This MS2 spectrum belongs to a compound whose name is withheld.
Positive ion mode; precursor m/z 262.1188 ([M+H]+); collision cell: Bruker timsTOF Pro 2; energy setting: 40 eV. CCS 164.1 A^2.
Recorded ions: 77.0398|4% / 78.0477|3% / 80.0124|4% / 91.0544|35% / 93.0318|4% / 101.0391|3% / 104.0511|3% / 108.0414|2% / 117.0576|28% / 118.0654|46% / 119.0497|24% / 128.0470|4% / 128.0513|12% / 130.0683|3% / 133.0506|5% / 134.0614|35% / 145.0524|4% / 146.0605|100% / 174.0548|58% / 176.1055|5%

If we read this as [M+H]+, the neutral should be 262.1188 - 1.0073 = 261.1115 Da.
10 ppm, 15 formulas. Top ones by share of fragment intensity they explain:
C13H15N3O3 +0.7 ppm, 98%
C7H16N7O2P +4.6 ppm, 97%
C11H12FN7 -8.8 ppm, 88%
Fragment-based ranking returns C13H15N3O3; error = +0.7 ppm, RDBE = 8.
Observed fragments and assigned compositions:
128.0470 C4H6N3O2+, loss of C9H10O
119.0497 C8H7O+, loss of C5H9N3O2
91.0544 C7H7+, loss of C6H9N3O3
77.0398 C6H5+, loss of C7H11N3O3; phenyl
Substructures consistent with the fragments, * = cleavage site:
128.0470 *n1nnc(C(=O)O)c1C
77.0398 *c1ccc(*)cc1
Structure: Cc1c(C(=O)O)nnn1-c1ccc(OC(C)C)cc1 (C13H15N3O3).
